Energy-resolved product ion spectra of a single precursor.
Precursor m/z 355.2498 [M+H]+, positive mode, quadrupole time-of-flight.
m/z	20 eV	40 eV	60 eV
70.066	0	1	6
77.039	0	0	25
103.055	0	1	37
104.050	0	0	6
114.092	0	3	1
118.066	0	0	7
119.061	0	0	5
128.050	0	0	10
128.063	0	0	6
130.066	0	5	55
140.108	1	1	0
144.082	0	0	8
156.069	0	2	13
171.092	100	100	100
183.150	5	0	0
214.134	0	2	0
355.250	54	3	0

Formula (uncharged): C21H30N4O. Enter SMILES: C1COC(CN2CCC(NCc3cn(-c4ccccc4)nc3C)CC2)C1.
